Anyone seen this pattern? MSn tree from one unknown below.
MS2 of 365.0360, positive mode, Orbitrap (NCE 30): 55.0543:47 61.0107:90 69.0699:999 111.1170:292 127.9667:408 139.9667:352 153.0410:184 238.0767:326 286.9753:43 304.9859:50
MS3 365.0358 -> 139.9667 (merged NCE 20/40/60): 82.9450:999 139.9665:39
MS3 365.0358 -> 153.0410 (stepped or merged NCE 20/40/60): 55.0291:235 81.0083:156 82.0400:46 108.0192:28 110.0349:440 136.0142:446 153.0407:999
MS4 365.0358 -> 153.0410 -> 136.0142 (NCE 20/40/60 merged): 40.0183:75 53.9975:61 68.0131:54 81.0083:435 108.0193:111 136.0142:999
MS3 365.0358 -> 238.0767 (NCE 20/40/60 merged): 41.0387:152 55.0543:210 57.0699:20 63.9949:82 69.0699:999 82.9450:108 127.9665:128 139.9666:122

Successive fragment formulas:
C12H21Cl4N2O2+ -(C9H17Cl2NO)-> C3H4Cl2NO+
C12H21Cl4N2O2+ -(C2H3Cl2NO)-> C10H18Cl2NO+
{"adduct": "[M+H]+", "formula": "C12H20Cl4N2O2", "class": "Organic acids and derivatives > Carboxylic acids and derivatives > Carboxylic acid derivatives", "smiles": "C(CCCCNC(=O)C(Cl)Cl)CCCNC(=O)C(Cl)Cl"}
